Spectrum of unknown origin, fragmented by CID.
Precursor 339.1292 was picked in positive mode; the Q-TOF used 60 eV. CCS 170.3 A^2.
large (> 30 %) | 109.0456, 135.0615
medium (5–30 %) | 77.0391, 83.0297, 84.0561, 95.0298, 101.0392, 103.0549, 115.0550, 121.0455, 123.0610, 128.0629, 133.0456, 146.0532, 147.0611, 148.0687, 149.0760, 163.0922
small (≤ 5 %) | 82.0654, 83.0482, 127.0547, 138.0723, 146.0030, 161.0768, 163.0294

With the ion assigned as [M+H]+, the free molecule has mass 339.1292 - 1.0073 = 338.1219.
formula_candidates=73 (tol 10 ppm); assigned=C15H19FN4O2S; error=+1.9 ppm; rdbe=8
Proposed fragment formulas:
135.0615 C9H8F+, loss of C6H12N4O2S
133.0456 C9H6F+, loss of C6H14N4O2S
123.0610 C8H8F+, loss of C7H12N4O2S
109.0456 C7H6F+, loss of C8H14N4O2S; fluorobenzyl
84.0561 C3H6N3+, loss of C12H14FNO2S
Structure: Cn1cnnc1S(=O)(=O)N1CCCC(c2ccc(F)cc2)CC1 (C15H19FN4O2S).
